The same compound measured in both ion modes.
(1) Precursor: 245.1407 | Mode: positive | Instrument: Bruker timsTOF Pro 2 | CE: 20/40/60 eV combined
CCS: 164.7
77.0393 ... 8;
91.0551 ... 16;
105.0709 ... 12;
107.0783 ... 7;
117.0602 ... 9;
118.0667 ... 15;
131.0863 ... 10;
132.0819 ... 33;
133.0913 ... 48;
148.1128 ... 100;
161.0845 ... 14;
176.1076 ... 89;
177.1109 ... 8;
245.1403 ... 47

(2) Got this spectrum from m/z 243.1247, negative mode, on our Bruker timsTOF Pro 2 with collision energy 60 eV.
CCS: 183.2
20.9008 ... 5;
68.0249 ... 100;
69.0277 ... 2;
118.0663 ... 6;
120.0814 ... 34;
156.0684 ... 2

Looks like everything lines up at 244.1334 from 245.1407 as [M+H]+; 244.1320 from 243.1247 as [M-H]- neutral.
Question: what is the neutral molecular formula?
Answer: C13H16N4O
Question: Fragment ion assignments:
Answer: from the [M+H]+ precursor, 176.1076 C11H14NO+, 148.1128 C10H14N+, 133.0913 C9H11N+, 132.0819 C9H10N+, 91.0551 C7H7+
Question: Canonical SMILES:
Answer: n1cncn1C(C)C(=O)Nc1ccc(C)c(C)c1
Question: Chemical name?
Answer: N-(3,4-dimethylphenyl)-2-(1H-1,2,4-triazol-1-yl)propanamide
